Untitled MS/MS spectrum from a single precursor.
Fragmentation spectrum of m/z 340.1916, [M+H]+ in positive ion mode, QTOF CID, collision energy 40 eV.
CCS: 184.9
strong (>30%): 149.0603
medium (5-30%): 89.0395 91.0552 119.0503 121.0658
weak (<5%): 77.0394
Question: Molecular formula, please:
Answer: C21H25NO3
Question: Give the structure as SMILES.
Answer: c1(COC)cccc(C(=O)N2CCC(c3ccccc3)C(CO)C2)c1
